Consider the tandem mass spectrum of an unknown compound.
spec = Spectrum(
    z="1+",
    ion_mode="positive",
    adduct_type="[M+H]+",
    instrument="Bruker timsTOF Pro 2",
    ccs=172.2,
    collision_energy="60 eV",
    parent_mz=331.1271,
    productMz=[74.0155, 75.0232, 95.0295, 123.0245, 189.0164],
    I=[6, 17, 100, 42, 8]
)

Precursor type [M+H]+; M(neutral) = 331.1271 - 1.0073 = 330.1198 Da.
Formula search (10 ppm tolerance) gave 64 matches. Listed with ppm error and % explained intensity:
C10H15FN8O4 -0.6 ppm, 100%
C15H17F3N2O3 +2.1 ppm, 100%
C18H16F2N2O2 +5.6 ppm, 100%
C10H15FN8O4 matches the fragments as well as C15H17F3N2O3; still, the formula is C15H17F3N2O3 (+2.1 ppm, RDBE 7).
Interpreting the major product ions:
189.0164 C8H4F3O2+, loss of C7H14N2O
123.0245 C7H4FO+, loss of C8H14F2N2O2
75.0232 C6H3+, loss of C9H15F3N2O3
74.0155 C6H2+, loss of C9H16F3N2O3
Fragmentation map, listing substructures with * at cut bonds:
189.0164 *C(=O)c1ccccc1OC(F)(F)F
75.0232 *c1ccccc1*
74.0155 *c1ccccc1*
Pretty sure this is CN1CCOC2CN(C(=O)c3ccccc3OC(F)(F)F)CC21 - formula checks out as C15H17F3N2O3.
